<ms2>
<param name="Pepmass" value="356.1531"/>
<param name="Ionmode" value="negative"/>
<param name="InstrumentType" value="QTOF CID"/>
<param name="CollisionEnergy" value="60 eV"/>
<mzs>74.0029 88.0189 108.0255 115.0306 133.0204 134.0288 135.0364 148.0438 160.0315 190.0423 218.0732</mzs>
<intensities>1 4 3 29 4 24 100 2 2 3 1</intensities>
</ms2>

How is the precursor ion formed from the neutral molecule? [M-H]-. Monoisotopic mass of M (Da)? 357.1601. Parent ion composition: C18H19FN5O2-. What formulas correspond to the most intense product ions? 135.0364 C7H4FN2-; 134.0288 C7H3FN2-; 115.0306 C7H3N2-. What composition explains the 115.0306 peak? C7H3N2-. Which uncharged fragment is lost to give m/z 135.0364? C11H15N3O2. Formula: C18H20FN5O2. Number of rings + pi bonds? 11. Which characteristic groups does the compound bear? amide, benzene ring, imidazole, pyrazole, aryl fluoride. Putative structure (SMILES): Cn1nccc1C1OCCCC1CNC(=O)c1cc(F)cc2[nH]cnc12.
